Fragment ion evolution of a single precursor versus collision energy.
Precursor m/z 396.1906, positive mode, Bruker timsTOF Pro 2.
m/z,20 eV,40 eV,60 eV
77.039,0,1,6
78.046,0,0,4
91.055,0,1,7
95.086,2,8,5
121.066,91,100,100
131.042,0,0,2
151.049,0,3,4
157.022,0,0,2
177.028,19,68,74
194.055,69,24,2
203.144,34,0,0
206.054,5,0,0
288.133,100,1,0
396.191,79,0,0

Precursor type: [M+H]+. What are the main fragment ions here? 288.133 C13H17F3N3O+, 194.055 C6H7F3N3O+, 177.028 C6H4F3N2O+. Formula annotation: C20H24F3N3O2. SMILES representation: COc1ccc(C2(CNC(=O)c3cnn(CC(F)(F)F)c3)CCCCC2)cc1.
